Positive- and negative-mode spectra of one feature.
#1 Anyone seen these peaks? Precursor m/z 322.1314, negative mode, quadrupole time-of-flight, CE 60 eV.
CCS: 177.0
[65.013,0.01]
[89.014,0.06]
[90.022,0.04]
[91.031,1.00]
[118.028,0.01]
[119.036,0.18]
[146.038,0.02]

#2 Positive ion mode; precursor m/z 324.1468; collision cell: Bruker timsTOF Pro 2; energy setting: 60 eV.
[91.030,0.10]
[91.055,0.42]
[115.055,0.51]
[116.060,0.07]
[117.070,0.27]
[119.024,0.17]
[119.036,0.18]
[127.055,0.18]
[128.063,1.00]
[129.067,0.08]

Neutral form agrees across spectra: 323.1387 from 322.1314 as [M-H]-; 323.1395 from 324.1468 as [M+H]+.
Q: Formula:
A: C17H17N5O2
Q: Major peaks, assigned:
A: from the [M+H]+ precursor, 128.063 C10H8+, 119.036 C5H3N4+, 117.070 C9H9+, 115.055 C9H7+, 91.055 C7H7+
Q: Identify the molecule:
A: N-{[(2R,5S)-5-phenyloxolan-2-yl]methyl}-1H-[1,2,3]triazolo[4,5-b]pyridine-5-carboxamide
Q: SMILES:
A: O=C(NCC1CCC(c2ccccc2)O1)c1ccc2[nH]nnc2n1
